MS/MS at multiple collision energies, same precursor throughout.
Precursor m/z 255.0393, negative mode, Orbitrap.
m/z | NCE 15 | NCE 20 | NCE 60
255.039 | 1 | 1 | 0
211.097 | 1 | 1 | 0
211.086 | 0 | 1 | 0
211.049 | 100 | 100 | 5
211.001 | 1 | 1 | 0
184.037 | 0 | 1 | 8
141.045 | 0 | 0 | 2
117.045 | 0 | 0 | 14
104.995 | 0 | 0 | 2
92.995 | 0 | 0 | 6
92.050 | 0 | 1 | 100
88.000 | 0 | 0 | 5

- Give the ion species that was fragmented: [M-H]-
- Main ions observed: 211.049 C10H6F3N2-
- Deduce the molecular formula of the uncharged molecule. C11H7F3N2O2
- Deduced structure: O=C(O)c1cnn(-c2ccccc2)c1C(F)(F)F
